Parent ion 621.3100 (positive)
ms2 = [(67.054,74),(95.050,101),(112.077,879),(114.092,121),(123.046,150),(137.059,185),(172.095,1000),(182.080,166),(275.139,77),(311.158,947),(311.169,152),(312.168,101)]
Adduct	[2M+H]+
Formula	C13H21F3N2O3
Fragments	311.158 C13H22F3N2O3+; 182.080 C9H12NO3+; 172.095 C6H13F3NO+; 137.059 C8H9O2+; 112.077 C6H10NO+
Name	7-oxo-N-[(2S,3S)-1,1,1-trifluoro-2-hydroxy-4-methylpentan-3-yl]azepane-2-carboxamide
Smiles	CC(C)C(NC(=O)C1CCCCC(=O)N1)C(O)C(F)(F)F
Instrument	Bruker timsTOF Pro 2
Collision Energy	60 eV
Ccs	237.4
